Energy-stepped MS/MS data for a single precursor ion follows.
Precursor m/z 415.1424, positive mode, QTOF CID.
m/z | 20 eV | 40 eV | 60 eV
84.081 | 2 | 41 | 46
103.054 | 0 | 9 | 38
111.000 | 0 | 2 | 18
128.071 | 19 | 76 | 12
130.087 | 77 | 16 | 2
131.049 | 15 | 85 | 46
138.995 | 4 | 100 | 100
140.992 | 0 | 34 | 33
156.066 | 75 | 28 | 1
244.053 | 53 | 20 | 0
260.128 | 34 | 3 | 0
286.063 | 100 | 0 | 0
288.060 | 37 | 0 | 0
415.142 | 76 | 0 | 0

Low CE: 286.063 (C16H13ClNO2+) most intense. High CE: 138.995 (C7H4ClO+) most intense.
1. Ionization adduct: [M+H]+
2. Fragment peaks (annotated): 286.063 C16H13ClNO2+; 260.128 C15H18NO3+; 244.053 C14H11ClNO+; 156.066 C7H10NO3+; 138.995 C7H4ClO+; 131.049 C9H7O+; 130.087 C6H12NO2+; 128.071 C6H10NO2+
3. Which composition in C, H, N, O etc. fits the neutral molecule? C22H23ClN2O4
4. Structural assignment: C1N(C(=O)CC(NC(=O)c2ccccc2Cl)c2ccccc2)CCC1(C)C(=O)O
5. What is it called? 1-{3-[(2-chlorophenyl)formamido]-3-phenylpropanoyl}-3-methylpyrrolidine-3-carboxylic acid
